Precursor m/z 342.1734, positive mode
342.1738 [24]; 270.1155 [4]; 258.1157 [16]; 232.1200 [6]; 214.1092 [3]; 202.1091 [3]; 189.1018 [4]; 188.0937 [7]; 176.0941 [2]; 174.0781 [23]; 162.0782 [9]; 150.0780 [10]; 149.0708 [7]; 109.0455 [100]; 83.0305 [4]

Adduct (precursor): [M+H]+
Which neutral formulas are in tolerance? C10H27N7O2S2 (-1.9 ppm), C18H20FN5O (+2.7 ppm), C14H25F2NO6 (+3.3 ppm), C12H22F3N5O3 (-4.0 ppm), C17H28ClN3S (-9.2 ppm); 37 CHNOPSFCl formulas within 10 ppm
Formula: C18H20FN5O
In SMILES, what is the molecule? Cn1cnc2c(N(Cc3cccc(F)c3)CC3CCCO3)ncnc21
Give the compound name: N-[(3-fluorophenyl)methyl]-9-methyl-N-[(oxolan-2-yl)methyl]-9H-purin-6-amine
Which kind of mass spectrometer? Bruker timsTOF Pro 2
Which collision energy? 40 eV
Collision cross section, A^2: 178.3
